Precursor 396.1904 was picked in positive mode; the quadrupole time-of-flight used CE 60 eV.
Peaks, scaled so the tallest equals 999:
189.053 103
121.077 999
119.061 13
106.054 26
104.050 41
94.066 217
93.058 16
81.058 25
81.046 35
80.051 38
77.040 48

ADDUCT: [M+H]+
FORMULA: C20H24F3N3O2
SMILES: CC(C)n1ncc2c1C(NC(=O)Cc1cccc(OCC(F)(F)F)c1)CCC2
NAME: N-[1-(propan-2-yl)-4,5,6,7-tetrahydro-1H-indazol-7-yl]-2-[3-(2,2,2-trifluoroethoxy)phenyl]acetamide
